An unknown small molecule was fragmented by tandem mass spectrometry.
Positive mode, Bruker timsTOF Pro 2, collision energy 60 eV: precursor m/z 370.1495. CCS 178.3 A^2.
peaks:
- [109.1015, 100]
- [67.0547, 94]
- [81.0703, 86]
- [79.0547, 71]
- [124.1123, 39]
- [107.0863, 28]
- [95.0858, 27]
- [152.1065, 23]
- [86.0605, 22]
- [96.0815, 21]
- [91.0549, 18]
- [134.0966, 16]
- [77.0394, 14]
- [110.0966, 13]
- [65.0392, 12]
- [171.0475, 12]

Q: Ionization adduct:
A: [M+H]+
Q: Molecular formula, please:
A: C16H18F3N5O2
Q: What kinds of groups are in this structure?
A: lactam, pyrazole, trifluoromethyl
Q: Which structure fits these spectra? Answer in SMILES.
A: Cn1cc(-c2noc(C3(C4CCCC4)CCNC3=O)n2)c(C(F)(F)F)n1
